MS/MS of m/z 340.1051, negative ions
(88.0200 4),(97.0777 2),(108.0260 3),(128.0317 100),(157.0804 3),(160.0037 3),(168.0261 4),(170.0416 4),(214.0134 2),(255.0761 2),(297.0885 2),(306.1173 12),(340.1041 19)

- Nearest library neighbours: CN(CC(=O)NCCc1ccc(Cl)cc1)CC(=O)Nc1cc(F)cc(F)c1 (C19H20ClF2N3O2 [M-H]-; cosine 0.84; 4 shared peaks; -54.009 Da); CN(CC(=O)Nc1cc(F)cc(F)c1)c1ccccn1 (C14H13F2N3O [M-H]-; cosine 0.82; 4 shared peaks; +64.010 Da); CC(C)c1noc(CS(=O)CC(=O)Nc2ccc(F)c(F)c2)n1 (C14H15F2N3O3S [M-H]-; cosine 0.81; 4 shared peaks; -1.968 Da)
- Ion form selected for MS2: [M-H]-
- Identify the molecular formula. C14H17F2N5OS
- Canonical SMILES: CCCCn1nnnc1CSCC(=O)Nc1ccc(F)c(F)c1
- MS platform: Bruker timsTOF Pro 2
- CE: stepped 20/40/60 eV
- Collision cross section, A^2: 171.0
